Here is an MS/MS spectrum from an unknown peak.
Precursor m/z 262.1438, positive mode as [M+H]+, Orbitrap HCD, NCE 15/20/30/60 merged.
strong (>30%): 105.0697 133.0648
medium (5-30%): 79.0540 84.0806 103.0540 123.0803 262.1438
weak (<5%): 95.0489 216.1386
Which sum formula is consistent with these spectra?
C15H19NO3
Best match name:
1-(3,5-DIMETHYLBENZOYL)PIPERIDINE-2-CARBOXYLIC ACID
What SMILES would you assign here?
Cc1cc(C)cc(C(=O)N2CCCCC2C(=O)O)c1
